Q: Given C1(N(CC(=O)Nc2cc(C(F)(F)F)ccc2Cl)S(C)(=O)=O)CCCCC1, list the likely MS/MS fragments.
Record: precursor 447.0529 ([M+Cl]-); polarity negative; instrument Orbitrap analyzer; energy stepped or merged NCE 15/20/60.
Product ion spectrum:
|m/z|norm. int.|Annotation|
|:---|:---|:---|
|63.962|54|O2S-|
|78.985|121|CH3O2S-|
|158.022|25||
|193.998|268||
|216.069|214|C9H14NO3S-|
|333.098|101|C15H17ClF3N2O-|
|411.076|999|C16H19ClF3N2O3S-|
